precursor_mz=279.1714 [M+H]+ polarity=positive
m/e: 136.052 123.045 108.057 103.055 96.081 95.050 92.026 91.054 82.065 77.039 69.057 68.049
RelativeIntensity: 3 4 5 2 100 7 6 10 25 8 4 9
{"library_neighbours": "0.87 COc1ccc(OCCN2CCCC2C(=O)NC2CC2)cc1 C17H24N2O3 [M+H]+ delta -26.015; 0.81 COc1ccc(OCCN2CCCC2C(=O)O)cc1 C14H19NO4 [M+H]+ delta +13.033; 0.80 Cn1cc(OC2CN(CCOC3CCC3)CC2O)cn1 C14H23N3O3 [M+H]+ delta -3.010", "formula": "C15H22N2O3", "fragments": "96.081 C6H10N+; 91.054 C7H7+; 82.065 C5H8N+", "diagnostic_ions": "77.039 = phenyl", "rdbe": "6", "smiles": "COc1ccc(OCCN2CCCC2CC(N)=O)cc1", "instrument": "Bruker timsTOF Pro 2", "collision_energy": "60 eV"}
